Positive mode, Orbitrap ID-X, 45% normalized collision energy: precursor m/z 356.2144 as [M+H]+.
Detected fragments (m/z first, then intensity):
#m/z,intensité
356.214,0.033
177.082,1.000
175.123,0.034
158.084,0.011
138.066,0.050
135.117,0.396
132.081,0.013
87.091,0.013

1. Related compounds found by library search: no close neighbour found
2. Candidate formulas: C13H33N5O2S2 (-1.2 ppm), C13H28ClF2N7 (+2.4 ppm), C21H26FN3O (+3.2 ppm), C16H32F2NO3P (-4.7 ppm); 16 CHNOPSFCl formulas within 5 ppm
3. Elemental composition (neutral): C21H26FN3O
4. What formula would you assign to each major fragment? 177.082 C10H10FN2+; 135.117 C10H15+
5. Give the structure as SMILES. n1c(CCNC(=O)C23CC4CC(CC(C4)C2)C3)n(C)c2cc(F)ccc12
